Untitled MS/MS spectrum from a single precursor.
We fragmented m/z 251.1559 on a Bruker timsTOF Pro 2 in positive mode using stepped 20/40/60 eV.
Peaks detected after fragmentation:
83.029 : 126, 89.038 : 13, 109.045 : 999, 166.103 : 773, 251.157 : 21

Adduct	[M+H]+
Formula	C14H19FN2O
Smiles	CCC(N)C(=O)N(Cc1cccc(F)c1)C1CC1
